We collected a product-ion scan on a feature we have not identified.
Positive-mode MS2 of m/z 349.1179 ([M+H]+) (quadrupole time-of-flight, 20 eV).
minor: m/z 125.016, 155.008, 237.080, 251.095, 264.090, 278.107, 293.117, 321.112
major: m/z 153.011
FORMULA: C15H17ClN6O2
SMILES: Cc1cc(Cl)ccc1C(=O)N1CCN(C(=O)Cn2cnnn2)CC1
